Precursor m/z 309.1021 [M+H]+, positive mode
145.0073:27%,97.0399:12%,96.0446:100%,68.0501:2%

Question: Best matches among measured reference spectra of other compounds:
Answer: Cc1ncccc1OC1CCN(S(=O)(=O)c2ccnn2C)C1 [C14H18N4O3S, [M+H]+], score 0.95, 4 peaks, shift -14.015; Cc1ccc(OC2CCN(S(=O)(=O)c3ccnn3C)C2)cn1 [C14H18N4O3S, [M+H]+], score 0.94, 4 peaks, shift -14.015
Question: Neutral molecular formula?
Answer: C13H16N4O3S
Question: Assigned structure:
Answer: O=S(=O)(c1ccnn1C)N1CCC(Oc2cccnc2)C1
Question: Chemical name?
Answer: 3-({1-[(1-methyl-1H-pyrazol-5-yl)sulfonyl]pyrrolidin-3-yl}oxy)pyridine
Question: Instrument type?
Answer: Bruker timsTOF Pro 2
Question: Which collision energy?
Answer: 40 eV
Question: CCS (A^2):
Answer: 167.0
